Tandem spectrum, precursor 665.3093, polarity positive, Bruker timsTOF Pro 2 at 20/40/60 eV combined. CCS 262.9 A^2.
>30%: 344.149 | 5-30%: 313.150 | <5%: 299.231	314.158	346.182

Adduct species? [2M+Na]+. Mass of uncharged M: 321.1590. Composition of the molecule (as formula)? C18H19N5O.
